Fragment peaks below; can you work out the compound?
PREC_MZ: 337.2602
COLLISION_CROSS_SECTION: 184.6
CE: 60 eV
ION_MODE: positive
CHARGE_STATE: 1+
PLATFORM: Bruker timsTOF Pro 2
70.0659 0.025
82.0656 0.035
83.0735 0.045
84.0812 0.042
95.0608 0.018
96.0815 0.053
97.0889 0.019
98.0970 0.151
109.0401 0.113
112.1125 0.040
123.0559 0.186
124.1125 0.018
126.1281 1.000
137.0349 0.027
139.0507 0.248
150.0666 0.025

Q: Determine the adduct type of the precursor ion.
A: [M+H]+
Q: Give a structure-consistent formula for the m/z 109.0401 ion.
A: C5H5N2O+
Q: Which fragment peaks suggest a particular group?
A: 84.0812 = tetrahydropyridinium (piperidine type)
Q: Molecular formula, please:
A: C18H32N4O2
Q: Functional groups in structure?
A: ester; secondary amine; tertiary amine; piperidine; pyrazole
Q: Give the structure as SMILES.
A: CN1CCC(C)(CNCc2c(C(=O)OC(C)(C)C)cnn2C)CC1
Q: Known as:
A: tert-butyl 5-({[(1,4-dimethylpiperidin-4-yl)methyl]amino}methyl)-1-methyl-1H-pyrazole-4-carboxylate
